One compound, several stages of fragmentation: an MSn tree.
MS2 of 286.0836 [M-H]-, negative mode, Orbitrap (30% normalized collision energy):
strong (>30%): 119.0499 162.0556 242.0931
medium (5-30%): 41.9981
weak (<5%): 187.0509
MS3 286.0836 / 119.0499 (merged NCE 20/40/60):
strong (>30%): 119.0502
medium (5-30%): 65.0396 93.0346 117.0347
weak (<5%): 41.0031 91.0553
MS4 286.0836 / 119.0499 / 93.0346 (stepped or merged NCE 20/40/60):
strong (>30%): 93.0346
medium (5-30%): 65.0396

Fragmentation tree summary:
C14H12N3O4-, minus C6H5N3O3 gives C8H7O-, minus C2H2 gives C6H5O-
- Molecular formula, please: C14H13N3O4
- Putative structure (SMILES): O=C(O)Cn1ccc(NC(=O)c2ccc3c(c2)CCO3)n1
